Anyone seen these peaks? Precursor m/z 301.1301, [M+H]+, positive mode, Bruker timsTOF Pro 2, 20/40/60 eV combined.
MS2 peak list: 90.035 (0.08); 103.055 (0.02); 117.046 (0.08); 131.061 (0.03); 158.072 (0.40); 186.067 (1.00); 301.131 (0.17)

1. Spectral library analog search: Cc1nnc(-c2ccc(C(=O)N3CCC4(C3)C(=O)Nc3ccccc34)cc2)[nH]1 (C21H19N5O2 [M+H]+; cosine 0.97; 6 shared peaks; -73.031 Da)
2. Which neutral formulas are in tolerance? C12H25FO3S2 (-0.3 ppm), C14H24Cl2F2 (+1.7 ppm), C15H16N4O3 (+1.9 ppm), C10H22F2N4S2 (-8.6 ppm), C12H26ClO4P (-9.7 ppm); 36 CHNOPSFCl formulas within 10 ppm
3. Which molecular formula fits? C15H16N4O3
4. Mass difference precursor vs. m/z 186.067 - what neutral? C5H9NO2
5. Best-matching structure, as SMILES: c1(C)nnc(-c2ccc(C(=O)N3CCC(C(=O)O)C3)cc2)[nH]1
6. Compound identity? 1-[4-(5-methyl-4H-1,2,4-triazol-3-yl)benzoyl]pyrrolidine-3-carboxylic acid
